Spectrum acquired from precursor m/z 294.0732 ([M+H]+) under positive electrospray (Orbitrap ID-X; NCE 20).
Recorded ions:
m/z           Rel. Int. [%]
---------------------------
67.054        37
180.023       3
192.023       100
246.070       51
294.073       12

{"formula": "C13H15N3OS2", "rdbe": "8", "smiles": "CSCC1CCCN1C(=O)c1ncnc2sccc12"}
